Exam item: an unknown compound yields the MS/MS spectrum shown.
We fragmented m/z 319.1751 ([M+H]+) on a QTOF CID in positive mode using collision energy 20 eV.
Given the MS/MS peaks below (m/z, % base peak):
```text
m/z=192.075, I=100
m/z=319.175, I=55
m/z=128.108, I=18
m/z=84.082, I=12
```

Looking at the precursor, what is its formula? C14H22F3N4O+. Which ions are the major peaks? 192.075 C7H9F3N3+; 128.108 C7H14NO+; 84.082 C5H10N+. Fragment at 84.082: C5H10N+. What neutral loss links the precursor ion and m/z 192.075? C7H13NO. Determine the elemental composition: C14H21F3N4O. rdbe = 5. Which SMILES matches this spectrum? FC(F)(F)C1CCCn2c(CNC3CCCOCC3)nnc21.
